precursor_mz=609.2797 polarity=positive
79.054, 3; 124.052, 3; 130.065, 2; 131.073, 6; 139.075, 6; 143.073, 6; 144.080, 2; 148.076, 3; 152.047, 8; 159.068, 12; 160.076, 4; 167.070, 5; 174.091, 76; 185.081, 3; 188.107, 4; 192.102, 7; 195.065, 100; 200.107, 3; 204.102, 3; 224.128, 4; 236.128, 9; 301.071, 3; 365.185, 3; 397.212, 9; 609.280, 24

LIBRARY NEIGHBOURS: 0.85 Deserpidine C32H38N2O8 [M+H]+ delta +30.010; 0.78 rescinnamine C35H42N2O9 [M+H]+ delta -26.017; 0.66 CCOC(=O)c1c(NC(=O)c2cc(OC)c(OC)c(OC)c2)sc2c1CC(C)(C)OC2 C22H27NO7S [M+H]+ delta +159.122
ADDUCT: [M+H]+
NEUTRAL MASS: 608.2734
FORMULA: C33H40N2O9
NAME: reserpine
SMILES: COC(=O)C1C2CC3c4[nH]c5cc(OC)ccc5c4CCN3CC2CC(OC(=O)c2cc(OC)c(OC)c(OC)c2)C1OC
INSTRUMENT: Orbitrap ID-X
COLLISION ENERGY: NCE 20/45/60 merged
